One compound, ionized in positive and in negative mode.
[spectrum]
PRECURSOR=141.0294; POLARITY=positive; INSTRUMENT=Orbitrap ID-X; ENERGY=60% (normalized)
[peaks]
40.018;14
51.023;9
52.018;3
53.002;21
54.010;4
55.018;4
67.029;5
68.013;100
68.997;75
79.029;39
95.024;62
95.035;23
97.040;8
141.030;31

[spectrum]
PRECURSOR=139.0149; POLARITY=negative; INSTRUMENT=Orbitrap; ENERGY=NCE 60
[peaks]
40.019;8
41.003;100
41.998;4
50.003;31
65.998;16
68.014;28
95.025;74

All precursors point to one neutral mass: 140.0221 from 141.0294 as [M+H]+; 140.0222 from 139.0149 as [M-H]-.
Formula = C5H4N2O3
Fragments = from the [M-H]- precursor, 95.025 C4H3N2O-
Smiles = c1(=O)cn[nH]cc1C(=O)O
